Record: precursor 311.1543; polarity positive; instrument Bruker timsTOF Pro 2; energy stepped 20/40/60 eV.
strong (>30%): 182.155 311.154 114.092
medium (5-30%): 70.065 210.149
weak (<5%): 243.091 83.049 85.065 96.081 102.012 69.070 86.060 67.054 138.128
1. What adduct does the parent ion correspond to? [M+H]+
2. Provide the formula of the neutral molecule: C14H22N4O2S
3. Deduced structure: O=C(CN(CC1CCCO1)C1CCCC1)Nc1nncs1
4. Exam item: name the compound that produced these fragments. 2-{cyclopentyl[(oxolan-2-yl)methyl]amino}-N-(1,3,4-thiadiazol-2-yl)acetamide
